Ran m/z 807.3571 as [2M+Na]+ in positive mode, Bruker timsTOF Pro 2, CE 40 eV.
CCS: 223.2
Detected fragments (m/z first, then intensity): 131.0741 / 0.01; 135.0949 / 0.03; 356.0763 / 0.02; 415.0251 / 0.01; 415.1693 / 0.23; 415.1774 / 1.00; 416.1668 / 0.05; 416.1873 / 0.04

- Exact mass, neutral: 392.1848
- What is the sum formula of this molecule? C22H24N4O3
- Anyone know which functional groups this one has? lactam, urea, benzene ring, indole
- Canonical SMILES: CCN(Cc1ccc2[nH]ccc2c1)C(=O)NC(C)c1ccc2c(c1)NC(=O)CO2
- Name: 3-ethyl-3-[(1H-indol-5-yl)methyl]-1-[1-(3-oxo-3,4-dihydro-2H-1,4-benzoxazin-6-yl)ethyl]urea
